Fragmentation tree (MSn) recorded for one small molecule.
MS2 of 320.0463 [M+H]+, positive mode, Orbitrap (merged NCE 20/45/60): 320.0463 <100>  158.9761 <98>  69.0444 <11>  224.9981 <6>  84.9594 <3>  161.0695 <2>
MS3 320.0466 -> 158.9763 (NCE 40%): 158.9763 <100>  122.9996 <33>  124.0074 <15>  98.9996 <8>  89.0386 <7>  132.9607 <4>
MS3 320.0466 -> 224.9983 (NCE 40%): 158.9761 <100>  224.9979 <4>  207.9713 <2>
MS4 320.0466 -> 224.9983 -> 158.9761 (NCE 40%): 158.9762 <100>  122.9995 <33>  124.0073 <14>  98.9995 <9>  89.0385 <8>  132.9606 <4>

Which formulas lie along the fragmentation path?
C14H12Cl2N5+ -(C7H7N5)-> C7H5Cl2+
formula	C14H11Cl2N5
smiles	Clc1ccc(CNc2cc(-n3ccnc3)ncn2)c(Cl)c1
name	N-[(2,4-dichlorophenyl)methyl]-6-(1H-imidazol-1-yl)pyrimidin-4-amine
